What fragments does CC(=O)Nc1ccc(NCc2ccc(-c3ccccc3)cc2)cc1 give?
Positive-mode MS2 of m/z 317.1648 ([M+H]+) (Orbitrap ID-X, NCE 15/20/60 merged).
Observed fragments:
m/e: 167.0856,152.0622,165.0701,317.1634,163.0867,166.0779,121.0761
relative abundance: 100,9,9,6,4,3,3
